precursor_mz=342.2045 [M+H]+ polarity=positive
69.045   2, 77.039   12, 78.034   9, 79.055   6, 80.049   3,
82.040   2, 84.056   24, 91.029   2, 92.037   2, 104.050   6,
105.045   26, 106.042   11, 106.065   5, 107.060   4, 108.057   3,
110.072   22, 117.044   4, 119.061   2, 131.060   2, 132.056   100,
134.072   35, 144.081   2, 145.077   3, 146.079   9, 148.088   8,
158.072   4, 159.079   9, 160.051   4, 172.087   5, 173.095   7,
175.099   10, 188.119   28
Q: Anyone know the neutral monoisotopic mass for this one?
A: 341.1964
Q: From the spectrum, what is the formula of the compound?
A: C17H23N7O
Q: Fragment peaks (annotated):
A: 188.119 C11H14N3+; 175.099 C9H11N4+; 172.087 C10H10N3+; 134.072 C7H8N3+; 132.056 C7H6N3+; 110.072 C5H8N3+; 106.042 C5H4N3+; 84.056 C3H6N3+
Q: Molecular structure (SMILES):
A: c12cnn(C(C)CC)c1nc(C)cc2C(=O)NC(C)c1nncn1C
Q: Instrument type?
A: Bruker timsTOF Pro 2
Q: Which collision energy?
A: 60 eV
Q: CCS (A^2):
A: 194.0
